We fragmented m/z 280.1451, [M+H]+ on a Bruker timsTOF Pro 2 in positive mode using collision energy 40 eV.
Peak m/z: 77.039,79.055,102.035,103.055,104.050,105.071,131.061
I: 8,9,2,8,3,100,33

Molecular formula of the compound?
C17H17N3O
Present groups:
amide, aniline nitrogen, nitrile, benzene ring
Structure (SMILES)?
Cc1cccc(CNC(=O)CNc2ccc(C#N)cc2)c1
